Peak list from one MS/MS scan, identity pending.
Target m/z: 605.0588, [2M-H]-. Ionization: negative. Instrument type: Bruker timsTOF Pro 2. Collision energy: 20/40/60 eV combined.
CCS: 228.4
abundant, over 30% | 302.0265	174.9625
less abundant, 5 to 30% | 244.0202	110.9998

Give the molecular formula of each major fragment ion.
302.0265 C12H13ClNO4S-; 244.0202 C10H11ClNO2S-; 174.9625 C6H4ClO2S-; 110.9998 C6H4Cl-
Molecular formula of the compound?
C12H14ClNO4S
RDB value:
6
Which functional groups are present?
carboxylic acid; sulfonamide; benzene ring; aryl chloride
2D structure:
O=C(O)CN(CC1CC1)S(=O)(=O)c1cccc(Cl)c1
